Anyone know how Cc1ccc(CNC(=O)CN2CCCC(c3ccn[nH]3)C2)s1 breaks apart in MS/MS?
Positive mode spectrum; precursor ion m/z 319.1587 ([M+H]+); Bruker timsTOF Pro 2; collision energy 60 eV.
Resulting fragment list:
strong (>30%): 111.027
medium (5-30%): 67.054 77.039 78.046 81.045 121.076 135.092 164.119
weak (<5%): 82.065 94.066 95.061 107.060 119.060
CCS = 179.9
